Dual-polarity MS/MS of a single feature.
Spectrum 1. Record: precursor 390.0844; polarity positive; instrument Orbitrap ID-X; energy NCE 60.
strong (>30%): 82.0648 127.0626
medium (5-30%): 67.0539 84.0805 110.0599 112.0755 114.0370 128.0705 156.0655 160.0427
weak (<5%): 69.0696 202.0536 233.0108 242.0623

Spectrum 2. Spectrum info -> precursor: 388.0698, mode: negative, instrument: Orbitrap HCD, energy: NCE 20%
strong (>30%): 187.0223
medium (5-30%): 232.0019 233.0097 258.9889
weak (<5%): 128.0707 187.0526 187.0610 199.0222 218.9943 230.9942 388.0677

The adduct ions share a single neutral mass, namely 389.0771 from 390.0844 as [M+H]+; 389.0771 from 388.0698 as [M-H]-.
Question: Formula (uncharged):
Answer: C14H14F3N5O3S
Question: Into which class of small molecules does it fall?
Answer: Organoheterocyclic compounds / Triazolopyridazines
Question: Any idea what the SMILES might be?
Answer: O=C(O)C1CCN(C(=O)CSc2ccc3nnc(C(F)(F)F)n3n2)CC1
